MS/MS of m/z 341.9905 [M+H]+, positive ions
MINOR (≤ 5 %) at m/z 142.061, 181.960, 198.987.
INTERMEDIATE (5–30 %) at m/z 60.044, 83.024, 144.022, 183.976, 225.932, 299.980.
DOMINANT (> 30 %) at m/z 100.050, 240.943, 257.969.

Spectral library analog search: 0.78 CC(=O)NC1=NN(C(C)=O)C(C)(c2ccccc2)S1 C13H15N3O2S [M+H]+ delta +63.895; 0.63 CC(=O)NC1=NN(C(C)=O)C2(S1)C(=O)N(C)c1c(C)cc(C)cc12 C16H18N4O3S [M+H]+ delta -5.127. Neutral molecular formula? C12H12BrN3O2S. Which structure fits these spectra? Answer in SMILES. CC(=O)NC1=NN(C(C)=O)C(c2ccc(Br)cc2)S1. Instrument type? Orbitrap ID-X. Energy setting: NCE 30.
